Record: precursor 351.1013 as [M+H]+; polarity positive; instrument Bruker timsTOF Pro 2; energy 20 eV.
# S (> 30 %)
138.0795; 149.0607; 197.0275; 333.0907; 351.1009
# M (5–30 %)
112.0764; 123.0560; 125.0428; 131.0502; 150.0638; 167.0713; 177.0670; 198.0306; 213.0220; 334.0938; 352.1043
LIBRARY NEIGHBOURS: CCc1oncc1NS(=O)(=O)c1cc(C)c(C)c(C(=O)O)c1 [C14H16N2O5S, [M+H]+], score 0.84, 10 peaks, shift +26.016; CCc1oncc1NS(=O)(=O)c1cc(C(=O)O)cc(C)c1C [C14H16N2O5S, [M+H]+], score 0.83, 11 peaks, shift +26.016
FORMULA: C16H18N2O5S
FRAGMENTS: 333.0907 C16H17N2O4S+, 213.0220 C9H9O4S+, 197.0275 C9H9O3S+, 149.0607 C9H9O2+, 138.0795 C7H10N2O+, 131.0502 C9H7O+, 125.0428 C7H9S+, 123.0560 C6H7N2O+
SMILES: Cc1cc(C)c(S(=O)(=O)Nc2c(C)noc2C2CC2)cc1C(=O)O
